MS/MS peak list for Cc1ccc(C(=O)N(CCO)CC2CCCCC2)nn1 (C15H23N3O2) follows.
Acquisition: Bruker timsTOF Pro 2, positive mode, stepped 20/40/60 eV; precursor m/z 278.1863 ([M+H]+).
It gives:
{120.056, 10%} {121.040, 13%} {139.051, 13%} {140.144, 100%} {164.082, 24%} {182.093, 14%} {260.176, 16%} {278.187, 26%}
